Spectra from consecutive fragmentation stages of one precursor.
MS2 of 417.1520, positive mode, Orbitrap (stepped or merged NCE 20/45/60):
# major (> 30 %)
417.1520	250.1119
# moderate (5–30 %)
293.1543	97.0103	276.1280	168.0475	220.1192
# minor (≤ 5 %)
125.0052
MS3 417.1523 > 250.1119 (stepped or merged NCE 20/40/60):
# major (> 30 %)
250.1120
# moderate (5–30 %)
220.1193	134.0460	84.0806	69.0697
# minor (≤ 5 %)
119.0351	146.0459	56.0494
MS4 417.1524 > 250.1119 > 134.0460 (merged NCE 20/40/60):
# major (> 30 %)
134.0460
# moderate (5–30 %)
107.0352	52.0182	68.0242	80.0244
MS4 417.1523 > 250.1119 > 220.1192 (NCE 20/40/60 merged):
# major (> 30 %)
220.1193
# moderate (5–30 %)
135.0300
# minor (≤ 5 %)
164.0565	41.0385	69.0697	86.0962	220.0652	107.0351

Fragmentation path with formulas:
C19H25N6OS2+ -(C8H9NOS)-> C11H16N5S+
Ion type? [M+H]+. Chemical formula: C19H24N6OS2. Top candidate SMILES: C(Cn1ncc2c(N3CCCCC3)nc(SC)nc21)NC(=O)Cc1cccs1.
